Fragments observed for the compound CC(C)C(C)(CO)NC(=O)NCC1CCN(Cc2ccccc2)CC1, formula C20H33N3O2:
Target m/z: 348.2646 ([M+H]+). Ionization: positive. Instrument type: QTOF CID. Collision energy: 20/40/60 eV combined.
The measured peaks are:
91.0548=67 188.1442=48 205.1709=10 231.1502=100 348.2647=71
Ion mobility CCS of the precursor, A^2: 187.1
